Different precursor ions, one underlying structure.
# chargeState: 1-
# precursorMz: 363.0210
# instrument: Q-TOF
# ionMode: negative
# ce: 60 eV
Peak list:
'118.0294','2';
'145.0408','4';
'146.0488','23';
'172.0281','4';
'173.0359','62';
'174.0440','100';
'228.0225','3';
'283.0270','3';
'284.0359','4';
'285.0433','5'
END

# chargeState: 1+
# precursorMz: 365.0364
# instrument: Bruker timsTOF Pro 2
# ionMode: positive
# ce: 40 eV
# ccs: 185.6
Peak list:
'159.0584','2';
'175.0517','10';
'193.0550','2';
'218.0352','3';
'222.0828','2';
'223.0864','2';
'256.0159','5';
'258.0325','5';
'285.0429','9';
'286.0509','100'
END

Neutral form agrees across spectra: 364.0283 from 363.0210 as [M-H]-, 364.0291 from 365.0364 as [M+H]+.
{"formula": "C16H13ClN2O4S", "fragments": "from the [M-H]- precursor, 285.0433 C15H10ClN2O2-, 174.0440 C9H6N2O2-, 173.0359 C9H5N2O2-, 172.0281 C9H4N2O2-, 146.0488 C8H6N2O-", "smiles": "CS(=O)(=O)Cc1nc2ccc(Oc3ccc(Cl)cc3)cc2c(=O)[nH]1"}
